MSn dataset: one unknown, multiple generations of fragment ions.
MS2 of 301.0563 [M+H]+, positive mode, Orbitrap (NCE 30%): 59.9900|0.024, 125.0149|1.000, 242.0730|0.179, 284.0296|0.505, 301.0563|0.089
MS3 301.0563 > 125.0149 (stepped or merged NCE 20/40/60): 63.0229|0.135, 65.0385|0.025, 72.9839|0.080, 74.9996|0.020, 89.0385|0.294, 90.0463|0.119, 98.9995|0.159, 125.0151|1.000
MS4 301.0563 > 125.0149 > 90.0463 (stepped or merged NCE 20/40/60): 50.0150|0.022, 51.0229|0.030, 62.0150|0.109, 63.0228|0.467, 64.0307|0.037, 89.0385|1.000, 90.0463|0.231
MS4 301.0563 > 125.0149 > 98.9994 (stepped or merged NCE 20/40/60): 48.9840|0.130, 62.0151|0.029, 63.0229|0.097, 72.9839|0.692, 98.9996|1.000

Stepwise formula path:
C16H14ClN2S+ -(C9H8N2S)-> C7H6Cl+ -(Cl)-> C7H6+
C16H14ClN2S+ -(C9H8N2S)-> C7H6Cl+ -(C2H2)-> C5H4Cl+
- MolecularFormula: C16H13ClN2S
- Tentative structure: Clc1ccc(Cn2cc(C(N)=S)c3ccccc32)cc1
